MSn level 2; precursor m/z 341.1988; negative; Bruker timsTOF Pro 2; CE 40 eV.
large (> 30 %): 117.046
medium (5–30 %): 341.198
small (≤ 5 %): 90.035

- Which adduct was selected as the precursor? [M-H]-
- Candidate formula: C19H26N4O2
- Annotate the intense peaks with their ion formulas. 117.046 C7H5N2-
- Ring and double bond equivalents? 9
- Give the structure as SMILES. CCC(CC)C(=O)N1CCC(NC(=O)c2n[nH]c3ccccc23)CC1
